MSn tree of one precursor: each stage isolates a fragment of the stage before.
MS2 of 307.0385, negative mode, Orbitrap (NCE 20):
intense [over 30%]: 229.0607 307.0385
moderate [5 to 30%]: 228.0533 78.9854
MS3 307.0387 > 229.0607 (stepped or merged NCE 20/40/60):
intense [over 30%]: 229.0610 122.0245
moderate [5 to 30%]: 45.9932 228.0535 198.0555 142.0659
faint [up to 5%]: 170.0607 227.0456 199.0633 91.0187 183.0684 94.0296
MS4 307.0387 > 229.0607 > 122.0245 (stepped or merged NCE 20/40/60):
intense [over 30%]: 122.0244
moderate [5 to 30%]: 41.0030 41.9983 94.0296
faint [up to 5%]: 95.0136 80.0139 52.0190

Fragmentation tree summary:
C13H11N2O5S- -(CH2O2S)-> C12H9N2O3- -(C6H5NO)-> C6H4NO2-
ADDUCT	[M-H]-
FORMULA	C13H12N2O5S
CLASS	Diphenylethers
SMILES	c1(NS(C)(=O)=O)ccc([N+](=O)[O-])cc1Oc1ccccc1
NAME	nimesulide
